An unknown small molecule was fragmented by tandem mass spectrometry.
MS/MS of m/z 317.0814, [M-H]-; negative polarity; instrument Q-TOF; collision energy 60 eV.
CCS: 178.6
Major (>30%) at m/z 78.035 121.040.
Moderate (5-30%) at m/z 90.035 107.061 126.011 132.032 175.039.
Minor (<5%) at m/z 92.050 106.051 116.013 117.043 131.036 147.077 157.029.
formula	C15H15ClN4O2
smiles	CN(CC(=O)Nc1cccc(Cl)c1)c1ccnc(C(N)=O)c1
name	4-({[(3-chlorophenyl)carbamoyl]methyl}(methyl)amino)pyridine-2-carboxamide
